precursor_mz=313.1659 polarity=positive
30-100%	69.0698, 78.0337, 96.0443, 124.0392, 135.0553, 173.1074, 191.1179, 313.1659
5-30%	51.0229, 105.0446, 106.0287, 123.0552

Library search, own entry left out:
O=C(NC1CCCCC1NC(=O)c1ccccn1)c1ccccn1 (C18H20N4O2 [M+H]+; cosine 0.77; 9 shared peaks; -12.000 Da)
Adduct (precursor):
[M+H]+
Possible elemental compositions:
C17H20N4O2 (0.0 ppm), C13H25FO7 (+0.6 ppm), C12H21ClN8 (+2.7 ppm), C14H21FN4O3 (-3.7 ppm); 17 CHNOPSFCl formulas within 5 ppm
What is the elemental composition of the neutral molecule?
C17H20N4O2
Identify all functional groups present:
amide; pyridine
Top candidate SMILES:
O=C(NCCCCCNC(=O)c1ccccn1)c1ccccn1
Exam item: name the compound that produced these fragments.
N,N'-pentane-1,5-diyldipyridine-2-carboxamide
Which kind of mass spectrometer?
Orbitrap ID-X, MSn scans merged into one pseudo-MS2
CE:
stepped or merged NCE 20/30/40/60
